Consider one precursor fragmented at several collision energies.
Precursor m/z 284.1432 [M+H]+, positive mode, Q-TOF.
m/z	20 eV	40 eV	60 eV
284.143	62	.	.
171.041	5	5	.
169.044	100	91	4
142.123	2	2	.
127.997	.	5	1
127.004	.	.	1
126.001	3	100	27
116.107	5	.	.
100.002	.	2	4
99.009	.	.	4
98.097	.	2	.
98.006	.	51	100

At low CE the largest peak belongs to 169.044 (C7H9N2OS+); by high CE, 98.006 (C4H4NS+) is largest.
{"fragments": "169.044 C7H9N2OS+; 126.001 C5H4NOS+; 98.006 C4H4NS+", "formula": "C13H21N3O2S", "smiles": "Cc1ncc(C(=O)NCCN2CC(C)OC(C)C2)s1", "name": "N-[2-(2,6-dimethylmorpholin-4-yl)ethyl]-2-methyl-1,3-thiazole-5-carboxamide"}
